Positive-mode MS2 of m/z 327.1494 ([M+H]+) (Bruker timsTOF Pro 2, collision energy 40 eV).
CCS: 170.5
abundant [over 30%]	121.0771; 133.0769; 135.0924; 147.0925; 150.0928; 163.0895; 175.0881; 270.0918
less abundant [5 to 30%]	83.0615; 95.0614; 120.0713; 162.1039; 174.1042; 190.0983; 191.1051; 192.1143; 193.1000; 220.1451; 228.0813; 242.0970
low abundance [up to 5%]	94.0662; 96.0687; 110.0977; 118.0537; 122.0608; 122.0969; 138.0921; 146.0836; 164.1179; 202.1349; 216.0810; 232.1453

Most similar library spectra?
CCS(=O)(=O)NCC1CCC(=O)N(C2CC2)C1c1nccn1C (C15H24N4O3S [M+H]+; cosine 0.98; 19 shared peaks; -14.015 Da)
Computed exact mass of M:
326.1413
Formula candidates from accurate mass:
C22H18N2O (+0.6 ppm), C14H22N4O3S (+2.6 ppm), C13H24ClFN2O4 (+3.9 ppm), C12H19FN8S (-5.0 ppm), C14H19FN4O4 (+9.5 ppm); 43 CHNOPSFCl formulas within 10 ppm
State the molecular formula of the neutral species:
C14H22N4O3S
Identify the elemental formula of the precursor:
C14H23N4O3S+
Q: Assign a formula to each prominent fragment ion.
270.0918 C11H16N3O3S+, 175.0881 C10H11N2O+, 163.0895 C6H15N2OS+, 150.0928 C9H12NO+, 147.0925 C9H11N2+, 135.0924 C8H11N2+, 133.0769 C8H9N2+, 121.0771 C7H9N2+
Can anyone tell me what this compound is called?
N-{[(2S,3R)-1-cyclopropyl-2-(1-methyl-1H-imidazol-2-yl)-6-oxopiperidin-3-yl]methyl}methanesulfonamide
Can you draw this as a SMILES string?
Cn1ccnc1C1C(CNS(C)(=O)=O)CCC(=O)N1C1CC1
